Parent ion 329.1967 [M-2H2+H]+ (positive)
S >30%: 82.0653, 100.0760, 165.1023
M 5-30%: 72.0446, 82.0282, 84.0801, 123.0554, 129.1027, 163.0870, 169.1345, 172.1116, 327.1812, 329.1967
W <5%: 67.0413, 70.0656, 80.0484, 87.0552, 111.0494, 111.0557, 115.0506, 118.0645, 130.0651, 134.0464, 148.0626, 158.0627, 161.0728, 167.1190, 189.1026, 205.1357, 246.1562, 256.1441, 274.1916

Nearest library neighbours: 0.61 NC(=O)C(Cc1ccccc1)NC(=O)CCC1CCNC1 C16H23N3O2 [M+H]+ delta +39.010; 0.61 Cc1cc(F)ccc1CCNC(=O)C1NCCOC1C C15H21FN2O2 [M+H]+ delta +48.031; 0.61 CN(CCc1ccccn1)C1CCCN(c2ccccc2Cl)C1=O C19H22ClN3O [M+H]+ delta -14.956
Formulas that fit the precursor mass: C18H36OS2 (-0.1 ppm), C18H28N4O2 (-1.5 ppm), C11H28N10S (-3.6 ppm), C18H33FO2S (+6.6 ppm), C17H33ClN2O2 (-7.0 ppm); 13 CHNOPSFCl formulas within 10 ppm
Formula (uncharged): C18H28N4O2
Notes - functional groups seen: amide, tertiary amine, pyridine, pyrrolidine
What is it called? N,N-dimethyl-3-(3-{[2-(pyrrolidin-1-yl)pyridin-3-yl]oxy}pyrrolidin-1-yl)propanamide
Please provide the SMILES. CN(C)C(=O)CCN1CCC(Oc2cccnc2N2CCCC2)C1
MS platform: Bruker timsTOF Pro 2
CE: stepped 20/40/60 eV
Collision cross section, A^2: 176.2
